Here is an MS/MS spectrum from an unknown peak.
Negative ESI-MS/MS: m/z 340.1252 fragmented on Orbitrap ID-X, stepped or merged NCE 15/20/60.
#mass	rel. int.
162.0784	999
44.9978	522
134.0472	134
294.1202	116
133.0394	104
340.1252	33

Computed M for [M+HCOO]-: 340.1252 - 44.9982 = 295.1270
10 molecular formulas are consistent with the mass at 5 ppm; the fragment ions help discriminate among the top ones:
C14H24Cl2FN 0.0 ppm, 34%
C7H17F4N5O3 +0.8 ppm, 40%
C11H21NO8 +1.0 ppm, 34%
C13H18FN5S +1.0 ppm, 100%
C12H17N5O4 -3.6 ppm, 100%
Result: C12H17N5O4 (-3.6 ppm, RDBE 7). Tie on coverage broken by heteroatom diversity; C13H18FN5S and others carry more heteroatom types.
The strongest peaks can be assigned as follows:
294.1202 C12H16N5O4-, loss of formic acid from the adduct (CH2O2)
162.0784 C7H8N5-, loss of C6H10O6
134.0472 C5H4N5-, loss of C8H14O6; deprotonated adenine
133.0394 C5H3N5-, loss of C8H15O6
Rough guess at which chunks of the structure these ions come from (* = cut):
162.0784 *n1cnc2c(NCC)ncnc21
134.0472 *Nc1ncnc2c1ncn2*
133.0394 *Nc1ncnc2c1ncn2*
Answer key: n6-ethyladenosine (C12H17N5O4); SMILES C(C)Nc1ncnc2c1ncn2C1OC(CO)C(O)C1O
